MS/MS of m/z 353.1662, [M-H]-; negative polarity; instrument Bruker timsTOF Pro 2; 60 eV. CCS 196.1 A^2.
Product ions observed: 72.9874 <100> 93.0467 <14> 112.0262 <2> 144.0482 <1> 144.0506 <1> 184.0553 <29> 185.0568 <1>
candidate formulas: C16H26N4O3S (+2.6 ppm), C15H31ClN2O3S (-2.6 ppm), C14H23FN8S (-4.4 ppm), C11H27ClN8OS (+5.0 ppm), C13H28ClFN6S (-9.6 ppm); 49 CHNOPSFCl formulas within 10 ppm
formula: C16H26N4O3S
precursor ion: C16H25N4O3S-
fragments: 184.0553 C7H10N3OS-; 93.0467 C5H5N2-
smiles: O=C(NCC1(O)CCCCCC1)Nc1nnc(C2CCOCC2)s1
name: 1-[(1-hydroxycycloheptyl)methyl]-3-[5-(oxan-4-yl)-1,3,4-thiadiazol-2-yl]urea
